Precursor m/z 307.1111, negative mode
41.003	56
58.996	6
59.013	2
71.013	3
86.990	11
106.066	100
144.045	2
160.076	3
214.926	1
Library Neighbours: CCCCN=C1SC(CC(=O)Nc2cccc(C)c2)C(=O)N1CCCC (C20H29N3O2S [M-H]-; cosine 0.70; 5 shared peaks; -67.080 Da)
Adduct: [M-H]-
Candidate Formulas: C13H22F2N2S2 (-2.8 ppm), C15H20N2O3S (-3.5 ppm), C12H22Cl2N4O (+4.3 ppm), C13H14F2N6O (-4.3 ppm); 21 CHNOPSFCl formulas within 5 ppm
Formula: C15H20N2O3S
Fragments: 106.066 C7H8N-, 86.990 C3H3OS-, 41.003 C2HO-
Smiles: Cc1ccc(NC(=O)CSCC(=O)N2CCOCC2)cc1
Instrument: Orbitrap ID-X
Collision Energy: NCE 60%
